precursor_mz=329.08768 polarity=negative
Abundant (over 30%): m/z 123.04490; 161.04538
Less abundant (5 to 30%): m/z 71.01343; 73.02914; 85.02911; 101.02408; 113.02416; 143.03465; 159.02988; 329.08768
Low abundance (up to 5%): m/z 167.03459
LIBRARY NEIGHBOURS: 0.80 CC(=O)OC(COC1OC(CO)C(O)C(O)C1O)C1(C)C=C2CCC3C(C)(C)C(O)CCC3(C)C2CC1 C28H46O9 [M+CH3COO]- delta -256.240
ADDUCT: [M-H]-
CANDIDATE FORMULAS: C9H23N4O3PS2 (+0.1 ppm), C14H18O9 (-0.4 ppm), C16H21ClFO2P (-0.7 ppm), C12H24Cl2N2O2S (+4.2 ppm), C15H14N4O5 (-4.4 ppm); 39 CHNOPSFCl formulas within 5 ppm
FORMULA: C14H18O9
FRAGMENTS: 161.04538 C6H9O5-; 123.04490 C7H7O2-; 101.02408 C4H5O3-
CLASS: Organic oxygen compounds > Organooxygen compounds > Carbohydrates and carbohydrate conjugates
NP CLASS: Shikimates and Phenylpropanoids; Phenolic acids (C6-C1)
SMILES: O1C(CO)C(O)C(O)C(O)C1Oc1ccc(O)cc1CC(=O)O
NAME: Phaseoloidin
MAIN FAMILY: Fabaceae
INSTRUMENT: Orbitrap ID-X
COLLISION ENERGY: NCE 15
